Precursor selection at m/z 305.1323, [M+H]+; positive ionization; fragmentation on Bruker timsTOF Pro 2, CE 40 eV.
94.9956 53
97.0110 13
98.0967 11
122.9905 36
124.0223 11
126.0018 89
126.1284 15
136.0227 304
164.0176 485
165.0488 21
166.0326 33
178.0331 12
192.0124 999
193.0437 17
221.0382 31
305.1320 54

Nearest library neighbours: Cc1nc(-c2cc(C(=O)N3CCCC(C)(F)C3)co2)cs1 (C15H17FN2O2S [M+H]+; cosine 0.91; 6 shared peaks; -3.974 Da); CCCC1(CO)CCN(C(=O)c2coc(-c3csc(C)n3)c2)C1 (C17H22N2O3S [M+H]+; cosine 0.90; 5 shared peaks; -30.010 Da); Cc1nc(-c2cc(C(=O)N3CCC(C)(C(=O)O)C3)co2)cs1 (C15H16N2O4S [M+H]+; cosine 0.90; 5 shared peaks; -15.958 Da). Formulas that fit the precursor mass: C16H20N2O2S (+1.6 ppm), C17H21O3P (+7.2 ppm), C18H18F2O2 (-8.1 ppm); 42 CHNOPSFCl formulas within 10 ppm. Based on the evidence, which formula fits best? C16H20N2O2S. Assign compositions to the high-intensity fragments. 192.0124 C9H6NO2S+; 164.0176 C8H6NOS+; 136.0227 C7H6NS+. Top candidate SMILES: Cc1nc(-c2cc(C(=O)N3CC(C(C)(C)C)C3)co2)cs1.
